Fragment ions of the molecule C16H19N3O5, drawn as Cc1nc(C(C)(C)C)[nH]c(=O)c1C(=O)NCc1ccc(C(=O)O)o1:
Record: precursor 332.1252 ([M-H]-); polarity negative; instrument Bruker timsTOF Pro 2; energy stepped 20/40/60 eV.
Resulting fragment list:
ProductMz | Abund % | label
96.045 | 4 | C5H6NO-
122.049 | 2 | 
123.056 | 3 | 
149.072 | 3 | C8H9N2O-
165.104 | 42 | C9H13N2O-
190.098 | 4 | C10H12N3O-
191.083 | 6 | C10H11N2O2-
208.110 | 15 | C10H14N3O2-
288.135 | 71 | C15H18N3O3-
332.125 | 100 | C16H18N3O5-
Collision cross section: 181.6
